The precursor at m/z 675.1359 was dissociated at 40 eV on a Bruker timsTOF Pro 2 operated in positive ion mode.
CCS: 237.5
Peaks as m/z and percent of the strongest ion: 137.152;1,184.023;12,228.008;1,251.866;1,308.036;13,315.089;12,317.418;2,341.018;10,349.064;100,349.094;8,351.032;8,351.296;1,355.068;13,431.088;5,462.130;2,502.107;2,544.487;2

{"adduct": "[2M+Na]+", "formula": "C14H15FN2O4S", "smiles": "CC(NC(=O)CN1CSCC1=O)(C(=O)O)c1ccc(F)cc1"}
